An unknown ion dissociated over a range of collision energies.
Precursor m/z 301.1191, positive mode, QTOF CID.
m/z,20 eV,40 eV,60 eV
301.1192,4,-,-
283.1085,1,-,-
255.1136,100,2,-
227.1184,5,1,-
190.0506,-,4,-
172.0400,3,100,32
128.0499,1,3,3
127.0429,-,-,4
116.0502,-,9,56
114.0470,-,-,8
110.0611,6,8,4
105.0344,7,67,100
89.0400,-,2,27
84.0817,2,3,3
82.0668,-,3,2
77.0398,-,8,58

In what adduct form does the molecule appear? [M+H]+
Identify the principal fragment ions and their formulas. 255.1136 C15H15N2O2+, 172.0400 C10H6NO2+, 116.0502 C8H6N+, 77.0398 C6H5+
Which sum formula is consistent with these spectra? C16H16N2O4
Which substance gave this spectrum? (2R)-1-(5-phenyl-1,2-oxazole-3-carbonyl)piperidine-2-carboxylic acid
Please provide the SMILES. O=C(O)C1CCCCN1C(=O)c1cc(-c2ccccc2)on1
